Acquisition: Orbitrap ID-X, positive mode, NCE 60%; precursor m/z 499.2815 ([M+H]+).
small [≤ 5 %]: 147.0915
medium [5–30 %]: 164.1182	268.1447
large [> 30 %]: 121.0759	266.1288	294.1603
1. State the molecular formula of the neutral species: C29H34N6O2
2. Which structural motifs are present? amide; aniline nitrogen; benzene ring; pyridine; piperazine; pyrazole
3. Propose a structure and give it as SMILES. c1ccnc(N2CCN(C(=O)CCc3c(OCC)nc4c(c(C)nn4-c4cccc(C)c4)c3C)CC2)c1
